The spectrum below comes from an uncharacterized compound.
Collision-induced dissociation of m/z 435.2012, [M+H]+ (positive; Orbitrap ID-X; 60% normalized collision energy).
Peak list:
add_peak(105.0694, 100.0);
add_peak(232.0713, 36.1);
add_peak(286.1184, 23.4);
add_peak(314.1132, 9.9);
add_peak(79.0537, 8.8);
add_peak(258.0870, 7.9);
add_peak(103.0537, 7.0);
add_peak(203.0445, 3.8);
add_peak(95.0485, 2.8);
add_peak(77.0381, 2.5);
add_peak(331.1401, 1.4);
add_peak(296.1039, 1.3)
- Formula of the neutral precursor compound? C24H26N4O4
- Candidate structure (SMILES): COC(=O)c1ccc2c(=O)n(CCc3ccccc3)c(N3CCC(C(N)=O)CC3)nc2c1
- Molecule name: METHYL 2-(4-CARBAMOYLPIPERIDIN-1-YL)-4-OXO-3-(2-PHENYLETHYL)-3,4-DIHYDROQUINAZOLINE-7-CARBOXYLATE
